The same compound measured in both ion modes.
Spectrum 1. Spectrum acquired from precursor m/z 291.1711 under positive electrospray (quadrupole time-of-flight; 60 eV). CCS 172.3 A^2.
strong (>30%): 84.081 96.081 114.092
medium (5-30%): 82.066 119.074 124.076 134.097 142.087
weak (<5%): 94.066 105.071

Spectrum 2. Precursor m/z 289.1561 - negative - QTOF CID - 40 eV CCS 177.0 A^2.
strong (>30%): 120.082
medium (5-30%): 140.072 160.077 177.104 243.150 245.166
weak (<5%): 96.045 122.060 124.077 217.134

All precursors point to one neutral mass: 290.1638 from 291.1711 as [M+H]+; 290.1634 from 289.1561 as [M-H]-.
formula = C16H22N2O3
fragments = from the [M+H]+ precursor, 134.097 C9H12N+; 114.092 C6H12NO+; 96.081 C6H10N+; 84.081 C5H10N+; 82.066 C5H8N+
smiles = c1(C)cc(C)cc(NC(=O)CN2CCCC2(C)C(=O)O)c1
